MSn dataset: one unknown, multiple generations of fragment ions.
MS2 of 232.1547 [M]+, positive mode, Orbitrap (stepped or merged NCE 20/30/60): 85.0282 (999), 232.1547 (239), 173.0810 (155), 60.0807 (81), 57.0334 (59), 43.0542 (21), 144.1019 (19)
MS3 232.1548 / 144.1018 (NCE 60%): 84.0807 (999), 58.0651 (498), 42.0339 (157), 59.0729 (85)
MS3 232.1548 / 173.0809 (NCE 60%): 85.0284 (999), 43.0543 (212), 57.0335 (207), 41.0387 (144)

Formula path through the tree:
C11H22NO4+, minus C4H8O2 gives C7H14NO2+
C11H22NO4+, minus C3H9N gives C8H13O4+
Question: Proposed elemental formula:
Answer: C11H22NO4+
Question: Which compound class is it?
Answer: Lipids and lipid-like molecules > Fatty Acyls > Fatty acid esters
Question: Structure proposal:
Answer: CC(C)C(=O)OC(CC(=O)O)C[N+](C)(C)C
Question: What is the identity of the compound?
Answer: Isobutyryl-L-carnitine
